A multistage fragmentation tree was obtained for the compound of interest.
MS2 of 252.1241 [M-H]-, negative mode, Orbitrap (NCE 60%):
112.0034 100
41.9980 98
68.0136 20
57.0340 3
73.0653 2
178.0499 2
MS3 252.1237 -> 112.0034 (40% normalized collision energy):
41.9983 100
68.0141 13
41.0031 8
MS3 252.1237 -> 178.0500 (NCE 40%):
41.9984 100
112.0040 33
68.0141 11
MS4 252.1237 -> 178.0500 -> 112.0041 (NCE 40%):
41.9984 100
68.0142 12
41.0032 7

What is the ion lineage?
C13H18NO4- -(C9H16O)-> C4H2NO3-
C13H18NO4- -(C4H10O)-> C9H8NO3- -(C5H6)-> C4H2NO3-
Question: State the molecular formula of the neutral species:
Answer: C13H19NO4
Question: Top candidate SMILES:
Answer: CC(C)(C)OC(=O)NC1C2C=CC(C2)C1C(=O)O
